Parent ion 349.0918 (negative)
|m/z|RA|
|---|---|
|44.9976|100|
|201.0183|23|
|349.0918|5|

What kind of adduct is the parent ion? [M+HCOO]-. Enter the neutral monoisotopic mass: 304.0947. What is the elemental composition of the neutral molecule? C16H16O6. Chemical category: Coumarins and derivatives. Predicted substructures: alcohol; benzene ring; furan. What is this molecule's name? Oxypeucedanin. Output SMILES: c1coc2cc3oc(=O)ccc3c(OCC(O)C(C)(C)O)c12. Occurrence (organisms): Prangos pabularia, Prangos latiloba, among others. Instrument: Orbitrap ID-X. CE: stepped or merged NCE 15/20/60.
